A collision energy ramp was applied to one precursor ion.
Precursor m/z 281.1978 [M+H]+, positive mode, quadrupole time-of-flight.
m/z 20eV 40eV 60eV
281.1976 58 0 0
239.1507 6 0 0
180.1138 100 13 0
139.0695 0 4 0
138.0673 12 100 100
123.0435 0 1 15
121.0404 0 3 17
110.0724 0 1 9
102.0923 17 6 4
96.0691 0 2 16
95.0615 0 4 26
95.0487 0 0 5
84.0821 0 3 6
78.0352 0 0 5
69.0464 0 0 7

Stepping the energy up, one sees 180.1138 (C9H14N3O+) lose its lead to 138.0673 (C6H8N3O+).
Q: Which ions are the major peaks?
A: 180.1138 C9H14N3O+, 138.0673 C6H8N3O+, 121.0404 C6H5N2O+, 102.0923 C5H12NO+, 96.0691 C5H8N2+, 95.0615 C5H7N2+
Q: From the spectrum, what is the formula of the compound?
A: C14H24N4O2
Q: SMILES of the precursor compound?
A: Cc1nn(C(C)C)c(C)c1NC(=O)N1CCCC1CO
Q: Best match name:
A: (2S)-N-[3,5-dimethyl-1-(propan-2-yl)-1H-pyrazol-4-yl]-2-(hydroxymethyl)pyrrolidine-1-carboxamide
